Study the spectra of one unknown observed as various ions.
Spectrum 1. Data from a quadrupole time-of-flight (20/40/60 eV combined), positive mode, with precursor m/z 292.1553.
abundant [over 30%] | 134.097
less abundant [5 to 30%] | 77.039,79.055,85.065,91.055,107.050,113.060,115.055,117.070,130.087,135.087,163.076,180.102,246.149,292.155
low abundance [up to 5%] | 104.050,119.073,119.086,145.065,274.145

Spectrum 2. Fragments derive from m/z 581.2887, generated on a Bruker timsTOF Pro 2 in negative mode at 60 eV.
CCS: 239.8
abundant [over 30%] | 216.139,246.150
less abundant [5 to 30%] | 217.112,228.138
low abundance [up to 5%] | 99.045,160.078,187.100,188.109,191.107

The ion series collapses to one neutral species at 291.1480 from 292.1553 as [M+H]+; 291.1480 from 581.2887 as [2M-H]-.
{"formula": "C16H21NO4", "fragments": "from the [2M-H]- precursor, 246.150 C15H20NO2-, 228.138 C15H18NO-, 217.112 C13H15NO2-, 216.139 C14H18NO-, 187.100 C12H13NO-", "smiles": "CCC(NC(=O)C1CCCOC1)(C(=O)O)c1ccccc1"}
